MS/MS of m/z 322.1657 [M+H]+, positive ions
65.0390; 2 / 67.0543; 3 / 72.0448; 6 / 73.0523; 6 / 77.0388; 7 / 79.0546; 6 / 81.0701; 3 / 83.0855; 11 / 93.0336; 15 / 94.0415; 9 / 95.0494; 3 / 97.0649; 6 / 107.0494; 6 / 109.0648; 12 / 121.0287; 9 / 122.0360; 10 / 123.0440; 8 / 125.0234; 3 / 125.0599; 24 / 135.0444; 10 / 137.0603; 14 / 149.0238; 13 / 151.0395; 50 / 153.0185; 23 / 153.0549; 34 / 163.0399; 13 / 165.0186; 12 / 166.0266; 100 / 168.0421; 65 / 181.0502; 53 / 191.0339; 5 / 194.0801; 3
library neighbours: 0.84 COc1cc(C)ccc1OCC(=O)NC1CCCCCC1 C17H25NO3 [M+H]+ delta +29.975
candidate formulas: C10H23N7O3S (+0.4 ppm), C17H23NO5 (+2.5 ppm), C17H24ClN3O (-7.4 ppm); 24 CHNOPSFCl formulas within 10 ppm
formula: C17H23NO5
smiles: CNC(=O)COc1ccc(C(=O)OC2CCCCC2)cc1OC
instrument: Bruker timsTOF Pro 2
collision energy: 40 eV
ccs: 187.5
